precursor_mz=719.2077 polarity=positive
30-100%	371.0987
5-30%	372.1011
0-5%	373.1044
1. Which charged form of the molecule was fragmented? [2M+Na]+
2. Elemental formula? C18H15F3N2O2
3. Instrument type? Bruker timsTOF Pro 2
4. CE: 40 eV
5. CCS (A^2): 246.2
